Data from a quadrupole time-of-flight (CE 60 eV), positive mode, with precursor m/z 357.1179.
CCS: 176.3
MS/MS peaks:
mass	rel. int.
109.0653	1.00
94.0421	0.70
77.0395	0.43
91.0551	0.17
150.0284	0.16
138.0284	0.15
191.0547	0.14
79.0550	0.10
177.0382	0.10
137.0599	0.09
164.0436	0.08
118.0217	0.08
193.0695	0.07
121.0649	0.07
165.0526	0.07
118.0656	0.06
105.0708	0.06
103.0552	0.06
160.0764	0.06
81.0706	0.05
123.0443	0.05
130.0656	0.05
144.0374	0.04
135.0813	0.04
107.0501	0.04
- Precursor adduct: [M+H]+
- Candidate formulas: C15H15F3N4O3 (+2.8 ppm), C13H21FO10 (-3.5 ppm), C15H18ClF5N2 (+7.7 ppm); 102 CHNOPSFCl formulas within 10 ppm
- Proposed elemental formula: C15H15F3N4O3
- Formula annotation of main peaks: 193.0695 C6H8F3N4+; 191.0547 C6H6F3N4+; 177.0382 C5H4F3N4+; 164.0436 C5H5F3N3+; 150.0284 C4H3F3N3+; 138.0284 C3H3F3N3+; 137.0599 C8H9O2+; 109.0653 C7H9O+
- Any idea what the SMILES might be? COc1cccc(C(C(=O)O)N2CCn3c(nnc3C(F)(F)F)C2)c1
